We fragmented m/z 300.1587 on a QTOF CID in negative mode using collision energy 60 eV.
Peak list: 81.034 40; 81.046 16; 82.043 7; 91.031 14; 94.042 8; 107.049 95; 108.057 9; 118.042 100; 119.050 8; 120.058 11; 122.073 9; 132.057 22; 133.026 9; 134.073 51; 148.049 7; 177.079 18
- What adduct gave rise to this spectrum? [M-H]-
- Peak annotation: 134.073 C7H8N3-, 118.042 C6H4N3-, 81.034 C5H5O-
- Based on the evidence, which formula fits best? C14H19N7O
- Write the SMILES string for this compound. CNc1nc(C)cc(C(=O)N2CCCCC2c2nc[nH]n2)n1
- Name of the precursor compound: N,4-dimethyl-6-[2-(1H-1,2,4-triazol-3-yl)piperidine-1-carbonyl]pyrimidin-2-amine
